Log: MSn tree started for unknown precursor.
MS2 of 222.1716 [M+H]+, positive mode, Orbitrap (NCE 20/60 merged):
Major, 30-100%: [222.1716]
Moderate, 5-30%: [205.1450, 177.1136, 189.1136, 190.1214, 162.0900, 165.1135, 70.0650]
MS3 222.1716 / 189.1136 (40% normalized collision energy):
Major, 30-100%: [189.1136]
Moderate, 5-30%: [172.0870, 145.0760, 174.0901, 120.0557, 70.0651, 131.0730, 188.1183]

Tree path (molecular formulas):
C11H20N5+, minus CH7N gives C10H13N4+
Proposed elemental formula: C11H19N5. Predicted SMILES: CC(C)c1cc(N2CCC(N)C2)nc(N)n1.
